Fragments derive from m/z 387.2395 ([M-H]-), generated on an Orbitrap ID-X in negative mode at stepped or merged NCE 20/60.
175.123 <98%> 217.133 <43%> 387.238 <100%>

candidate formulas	C17H36F3N2O2P (+0.3 ppm), C15H33N8O2P (+0.9 ppm), C21H32N4O3 (-1.7 ppm); 18 CHNOPSFCl formulas within 5 ppm
formula	C21H32N4O3
smiles	CC(=O)Nc1ccc(C(=O)NCCCN2CCOCC2)c(N2CCCCC2)c1
name	4-ACETAMIDO-N-[3-(MORPHOLIN-4-YL)PROPYL]-2-(PIPERIDIN-1-YL)BENZAMIDE
